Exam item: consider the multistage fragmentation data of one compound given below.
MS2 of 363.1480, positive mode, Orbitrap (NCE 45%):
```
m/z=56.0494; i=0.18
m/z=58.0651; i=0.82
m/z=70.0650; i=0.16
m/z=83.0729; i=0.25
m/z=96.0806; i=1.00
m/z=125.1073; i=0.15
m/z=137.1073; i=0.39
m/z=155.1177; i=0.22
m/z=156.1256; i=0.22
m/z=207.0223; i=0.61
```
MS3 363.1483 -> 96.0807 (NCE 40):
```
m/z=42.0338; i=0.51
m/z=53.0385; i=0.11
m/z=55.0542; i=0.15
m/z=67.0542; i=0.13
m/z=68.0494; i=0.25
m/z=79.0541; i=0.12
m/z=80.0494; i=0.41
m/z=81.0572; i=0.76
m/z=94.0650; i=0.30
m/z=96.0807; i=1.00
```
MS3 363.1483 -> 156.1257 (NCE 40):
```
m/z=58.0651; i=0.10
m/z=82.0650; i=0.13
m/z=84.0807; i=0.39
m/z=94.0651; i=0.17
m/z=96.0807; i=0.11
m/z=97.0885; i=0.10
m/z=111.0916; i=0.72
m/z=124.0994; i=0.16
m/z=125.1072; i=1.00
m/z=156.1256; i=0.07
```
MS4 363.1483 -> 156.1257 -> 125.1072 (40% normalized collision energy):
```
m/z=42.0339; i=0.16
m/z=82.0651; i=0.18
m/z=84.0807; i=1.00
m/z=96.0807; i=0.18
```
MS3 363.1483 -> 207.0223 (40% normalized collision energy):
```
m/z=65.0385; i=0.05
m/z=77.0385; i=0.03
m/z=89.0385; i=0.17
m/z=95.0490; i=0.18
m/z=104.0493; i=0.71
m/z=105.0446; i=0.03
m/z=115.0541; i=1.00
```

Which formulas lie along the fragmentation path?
C17H23N4O3S+ -(C11H13N3O3S)-> C6H10N+
C17H23N4O3S+ -(C9H7N2O2S)-> C8H16N2O+ -(CH3O)-> C7H13N2+
C17H23N4O3S+ -(C8H16N2O)-> C9H7N2O2S+
adduct: [M+H]+
formula: C17H22N4O3S
smiles: CN1CCC2OCCN(S(=O)(=O)c3cnn(-c4ccccc4)c3)C2C1
